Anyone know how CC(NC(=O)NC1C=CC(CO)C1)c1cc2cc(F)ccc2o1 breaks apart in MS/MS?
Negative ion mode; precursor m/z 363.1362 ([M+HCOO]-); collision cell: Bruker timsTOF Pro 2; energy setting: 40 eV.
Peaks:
96.032 (13), 97.041 (17, C4H5N2O-), 137.041 (14, C8H6FO-), 178.067 (100, C10H9FNO-), 193.099 (22)
CCS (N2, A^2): 199.3
